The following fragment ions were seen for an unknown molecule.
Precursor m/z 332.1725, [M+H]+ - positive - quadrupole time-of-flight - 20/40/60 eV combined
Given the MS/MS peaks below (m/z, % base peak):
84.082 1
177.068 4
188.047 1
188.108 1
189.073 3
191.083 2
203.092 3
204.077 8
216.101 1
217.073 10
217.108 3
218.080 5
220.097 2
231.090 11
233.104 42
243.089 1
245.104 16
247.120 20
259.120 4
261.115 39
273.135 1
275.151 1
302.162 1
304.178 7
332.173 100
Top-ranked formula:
C16H21N5O3
Structure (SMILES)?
COc1cc2nc(N3CC(=O)N(C)CC3C)nc(N)c2cc1OC
